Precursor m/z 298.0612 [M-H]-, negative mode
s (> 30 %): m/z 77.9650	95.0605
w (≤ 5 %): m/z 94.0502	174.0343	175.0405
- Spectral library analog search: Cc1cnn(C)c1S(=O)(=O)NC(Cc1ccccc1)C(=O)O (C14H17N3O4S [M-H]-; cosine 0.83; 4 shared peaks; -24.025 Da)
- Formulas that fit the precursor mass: C10H13N5O4S (-1.2 ppm), C18H9N3O2 (-3.3 ppm), C8H18N3O5PS (-6.7 ppm); 48 CHNOPSFCl formulas within 10 ppm
- Determine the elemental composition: C10H13N5O4S
- Degree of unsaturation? 7
- Best-matching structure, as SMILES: Cc1n[nH]c(C)c1S(=O)(=O)Nc1cc(C(=O)O)n(C)n1
- Instrument: Bruker timsTOF Pro 2
- Energy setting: 60 eV
- CCS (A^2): 175.7
